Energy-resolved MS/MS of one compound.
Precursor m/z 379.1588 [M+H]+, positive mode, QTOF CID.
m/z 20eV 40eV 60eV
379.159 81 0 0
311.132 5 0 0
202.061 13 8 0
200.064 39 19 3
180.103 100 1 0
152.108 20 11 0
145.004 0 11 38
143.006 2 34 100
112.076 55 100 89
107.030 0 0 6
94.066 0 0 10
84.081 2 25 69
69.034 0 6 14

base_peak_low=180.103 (C10H14NO2+); base_peak_high=143.006 (C7H5ClF+)
1. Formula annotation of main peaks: 200.064 C10H12ClFN+; 180.103 C10H14NO2+; 152.108 C9H14NO+; 143.006 C7H5ClF+; 112.076 C6H10NO+; 84.081 C5H10N+; 69.034 C4H5O+
2. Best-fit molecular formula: C20H24ClFN2O2
3. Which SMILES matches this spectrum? O=C(C1CC1)N1CCC(C(=O)N(Cc2c(F)cccc2Cl)C2CC2)CC1
